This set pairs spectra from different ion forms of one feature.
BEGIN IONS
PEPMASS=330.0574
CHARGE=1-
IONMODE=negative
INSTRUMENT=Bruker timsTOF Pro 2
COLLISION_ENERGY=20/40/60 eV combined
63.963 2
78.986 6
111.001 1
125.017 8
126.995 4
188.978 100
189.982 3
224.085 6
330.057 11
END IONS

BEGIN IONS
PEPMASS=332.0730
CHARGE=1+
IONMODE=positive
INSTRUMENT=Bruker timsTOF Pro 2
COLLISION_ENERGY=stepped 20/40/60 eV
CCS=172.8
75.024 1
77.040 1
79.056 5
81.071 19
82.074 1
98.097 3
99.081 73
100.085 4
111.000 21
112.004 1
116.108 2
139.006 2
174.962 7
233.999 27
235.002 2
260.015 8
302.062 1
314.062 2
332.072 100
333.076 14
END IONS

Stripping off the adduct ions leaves 331.0647 from 330.0574 as [M-H]-, 331.0657 from 332.0730 as [M+H]+.
formula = C14H18ClNO4S
fragments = from the [M+H]+ precursor, 260.015 C10H11ClNO3S+; 233.999 C8H9ClNO3S+; 111.000 C6H4Cl+; 99.081 C6H11O+; 81.071 C6H9+
smiles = CC(NC(=O)CS(=O)(=O)c1ccc(Cl)cc1)C1CCCO1
name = 2-(4-chlorobenzenesulfonyl)-N-[1-(oxolan-2-yl)ethyl]acetamide
